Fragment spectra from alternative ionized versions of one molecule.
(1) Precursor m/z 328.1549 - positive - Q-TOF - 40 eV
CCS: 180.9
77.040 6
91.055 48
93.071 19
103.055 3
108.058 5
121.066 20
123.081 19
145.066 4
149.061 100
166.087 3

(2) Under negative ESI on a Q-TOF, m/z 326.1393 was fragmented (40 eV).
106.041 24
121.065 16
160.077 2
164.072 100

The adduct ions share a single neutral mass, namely 327.1476 from 328.1549 as [M+H]+, 327.1466 from 326.1393 as [M-H]-.
So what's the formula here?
C19H21NO4
Interpreted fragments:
from the [M+H]+ precursor, 149.061 C9H9O2+, 123.081 C8H11O+, 121.066 C8H9O+, 93.071 C7H9+, 91.055 C7H7+
Resolved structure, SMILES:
c1ccc(C(CC(=O)O)NC(=O)c2cccc(OC)c2C)cc1C
